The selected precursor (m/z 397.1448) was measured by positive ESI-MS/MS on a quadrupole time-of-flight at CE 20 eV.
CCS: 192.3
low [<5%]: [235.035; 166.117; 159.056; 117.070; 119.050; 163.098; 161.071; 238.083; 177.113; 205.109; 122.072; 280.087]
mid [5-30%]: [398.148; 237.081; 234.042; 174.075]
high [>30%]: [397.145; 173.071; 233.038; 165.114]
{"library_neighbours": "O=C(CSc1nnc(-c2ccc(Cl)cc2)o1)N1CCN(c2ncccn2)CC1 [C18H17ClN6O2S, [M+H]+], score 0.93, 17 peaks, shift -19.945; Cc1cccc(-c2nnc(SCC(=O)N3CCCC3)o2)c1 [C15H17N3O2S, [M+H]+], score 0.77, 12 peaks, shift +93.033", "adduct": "[M+H]+", "neutral_mass": "396.1368", "candidate_formulas": "C19H20N6O2S (+1.7 ppm), C16H19ClF2N8 (-3.5 ppm), C12H23ClFN8O2P (+5.3 ppm), C16H21ClF4N4O (+8.9 ppm); 160 CHNOPSFCl formulas within 10 ppm", "formula": "C19H20N6O2S", "precursor_ion": "C19H21N6O2S+", "rdbe": "13", "smiles": "Cc1ccc(-c2nnc(SCC(=O)N3CCN(c4ncccn4)CC3)o2)cc1", "name": "2-{[5-(4-methylphenyl)-1,3,4-oxadiazol-2-yl]sulfanyl}-1-[4-(pyrimidin-2-yl)piperazin-1-yl]ethan-1-one"}
